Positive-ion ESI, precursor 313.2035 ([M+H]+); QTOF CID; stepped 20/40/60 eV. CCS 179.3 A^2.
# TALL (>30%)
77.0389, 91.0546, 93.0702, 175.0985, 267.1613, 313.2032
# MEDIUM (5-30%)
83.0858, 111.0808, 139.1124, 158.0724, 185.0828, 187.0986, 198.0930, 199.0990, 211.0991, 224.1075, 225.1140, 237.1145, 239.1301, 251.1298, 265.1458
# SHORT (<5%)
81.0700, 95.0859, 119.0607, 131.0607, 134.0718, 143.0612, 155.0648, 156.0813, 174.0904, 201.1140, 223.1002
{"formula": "C18H24N4O", "fragments": "267.1613 C16H19N4+, 175.0985 C9H11N4+, 93.0702 C7H9+", "smiles": "CCOC1CC(Nc2cccc(-c3ncn(C)n3)c2)C12CCC2"}
